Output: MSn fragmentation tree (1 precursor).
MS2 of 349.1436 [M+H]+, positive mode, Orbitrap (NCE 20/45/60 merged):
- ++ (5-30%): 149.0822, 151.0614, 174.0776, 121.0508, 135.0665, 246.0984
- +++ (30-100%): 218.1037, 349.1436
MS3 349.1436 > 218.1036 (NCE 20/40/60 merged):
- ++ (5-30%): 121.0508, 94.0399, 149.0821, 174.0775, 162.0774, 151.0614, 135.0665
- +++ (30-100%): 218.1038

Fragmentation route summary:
C15H21N6O2S+ -(C5H9NOS)-> C10H12N5O+
Which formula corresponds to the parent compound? C15H20N6O2S
Compound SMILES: Cc1nnc2c(N3CCOC(C(=O)N4CCSCC4)C3)nccn12
